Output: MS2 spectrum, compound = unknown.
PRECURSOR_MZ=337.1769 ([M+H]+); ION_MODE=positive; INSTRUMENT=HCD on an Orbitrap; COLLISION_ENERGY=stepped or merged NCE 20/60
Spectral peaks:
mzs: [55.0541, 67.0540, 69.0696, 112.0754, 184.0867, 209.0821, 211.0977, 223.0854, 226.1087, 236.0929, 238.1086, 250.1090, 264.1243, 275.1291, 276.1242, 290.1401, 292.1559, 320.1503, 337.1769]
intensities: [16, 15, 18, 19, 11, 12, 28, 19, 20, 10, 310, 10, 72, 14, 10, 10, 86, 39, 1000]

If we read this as [M+H]+, the neutral should be 337.1769 - 1.0073 = 336.1696 Da.
Candidates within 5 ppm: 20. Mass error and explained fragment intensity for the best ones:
C14H25FN2O6 -0.1 ppm, 96%
C18H20N6O -0.7 ppm, 100%
C10H24N8O3S +1.2 ppm, 100%
Fragment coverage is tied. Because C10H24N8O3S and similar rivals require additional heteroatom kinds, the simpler C18H20N6O is chosen (-0.7 ppm; RDBE 12).
The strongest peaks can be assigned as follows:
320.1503 C18H18N5O+, loss of ammonia (H3N)
292.1559 C17H18N5+, loss of formamide (or NH3 + CO) (CH3NO)
264.1243 C15H14N5+, loss of C3H7NO
238.1086 C13H12N5+, loss of C5H9NO
For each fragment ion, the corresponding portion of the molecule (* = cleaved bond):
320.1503 *C(=O)C1CCN(c2ncnc3c2cnn3-c2ccccc2C)CC1
292.1559 *C1CCN(c2ncnc3c2cnn3-c2ccccc2C)CC1
Final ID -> Cc1ccccc1-n1ncc2c(N3CCC(C(N)=O)CC3)ncnc21 | C18H20N6O
